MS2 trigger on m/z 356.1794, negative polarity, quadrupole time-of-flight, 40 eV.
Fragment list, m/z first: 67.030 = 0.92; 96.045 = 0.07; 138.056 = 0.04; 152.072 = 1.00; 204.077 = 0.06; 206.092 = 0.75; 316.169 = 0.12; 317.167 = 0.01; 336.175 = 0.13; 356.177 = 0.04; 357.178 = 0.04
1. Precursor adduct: [M-H]-
2. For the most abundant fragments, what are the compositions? 336.175 C17H23FN3O3-, 206.092 C10H12N3O2-, 67.030 C3H3N2-
3. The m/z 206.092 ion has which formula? C10H12N3O2-
4. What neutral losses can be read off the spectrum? FH (hydrogen fluoride) to 336.175
5. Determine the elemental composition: C17H25F2N3O3
6. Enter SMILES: CC(F)(F)C1(C(=O)NC2CC(Cn3ccnc3)CC2O)CCOCC1
